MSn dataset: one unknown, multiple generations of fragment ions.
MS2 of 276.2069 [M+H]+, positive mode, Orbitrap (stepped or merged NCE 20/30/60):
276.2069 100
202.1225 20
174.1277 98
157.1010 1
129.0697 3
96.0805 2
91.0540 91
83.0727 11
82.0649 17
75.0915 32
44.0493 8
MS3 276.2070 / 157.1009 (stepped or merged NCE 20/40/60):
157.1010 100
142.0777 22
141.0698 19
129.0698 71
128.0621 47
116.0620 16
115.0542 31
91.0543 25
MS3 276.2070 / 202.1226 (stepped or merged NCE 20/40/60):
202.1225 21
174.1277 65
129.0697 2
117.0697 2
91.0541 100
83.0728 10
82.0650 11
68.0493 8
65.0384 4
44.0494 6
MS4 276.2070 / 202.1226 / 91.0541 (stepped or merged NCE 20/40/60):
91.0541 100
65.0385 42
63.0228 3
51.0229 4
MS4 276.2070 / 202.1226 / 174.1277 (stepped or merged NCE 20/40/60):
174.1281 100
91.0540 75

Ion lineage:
C16H26N3O+, minus C4H13N3O gives C12H13+
C16H26N3O+, minus C3H10N2 gives C13H16NO+, minus C6H9NO gives C7H7+
C16H26N3O+, minus C3H10N2 gives C13H16NO+, minus CO gives C12H16N+
Formula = C16H25N3O
Smiles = CN(C)N(C)C(=O)C1(Cc2ccccc2)CCCNC1
